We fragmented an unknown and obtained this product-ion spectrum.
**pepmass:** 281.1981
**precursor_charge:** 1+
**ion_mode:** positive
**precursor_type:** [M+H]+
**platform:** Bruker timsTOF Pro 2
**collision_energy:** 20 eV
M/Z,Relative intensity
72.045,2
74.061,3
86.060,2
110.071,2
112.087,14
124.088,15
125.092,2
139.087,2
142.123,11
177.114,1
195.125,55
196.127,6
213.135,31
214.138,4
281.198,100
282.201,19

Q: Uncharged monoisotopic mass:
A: 280.1899
Q: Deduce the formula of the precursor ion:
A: C14H25N4O2+
Q: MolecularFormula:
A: C14H24N4O2
Q: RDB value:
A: 5
Q: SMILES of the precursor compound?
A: CCC1(C)COCCN1CC(=O)Nc1c(C)n[nH]c1C
Q: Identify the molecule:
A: N-(3,5-dimethyl-1H-pyrazol-4-yl)-2-(3-ethyl-3-methylmorpholin-4-yl)acetamide
